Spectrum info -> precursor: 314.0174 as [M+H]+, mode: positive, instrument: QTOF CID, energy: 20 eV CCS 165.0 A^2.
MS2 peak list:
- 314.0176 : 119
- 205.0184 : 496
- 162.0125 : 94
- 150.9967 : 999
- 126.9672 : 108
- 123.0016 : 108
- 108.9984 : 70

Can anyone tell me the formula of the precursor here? C13H8N5OS2+
What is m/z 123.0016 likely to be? C5H3N2S+
Going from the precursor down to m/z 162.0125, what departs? C6H4N2OS
Molecular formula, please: C13H7N5OS2
Enter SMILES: c1cc2nccnc2nc1Sc1nnc(-c2cccs2)o1
Title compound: 2-{pyrido[2,3-b]pyrazin-6-ylsulfanyl}-5-(thiophen-2-yl)-1,3,4-oxadiazole
